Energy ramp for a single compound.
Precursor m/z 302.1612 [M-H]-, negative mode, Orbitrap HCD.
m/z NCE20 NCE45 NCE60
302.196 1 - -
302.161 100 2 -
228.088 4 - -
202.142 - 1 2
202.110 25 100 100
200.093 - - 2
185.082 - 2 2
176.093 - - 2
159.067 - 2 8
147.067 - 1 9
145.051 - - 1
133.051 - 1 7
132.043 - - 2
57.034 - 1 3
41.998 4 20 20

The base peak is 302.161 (C15H20N5O2-) when the collision energy is low and 202.110 (C10H12N5-) when it is high.
Fragments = 202.110 C10H12N5-, 41.998 CNO-
Formula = C15H21N5O2
Smiles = CC(C)(C)OC(=O)N1CCN(c2ncnc3cc[nH]c23)CC1
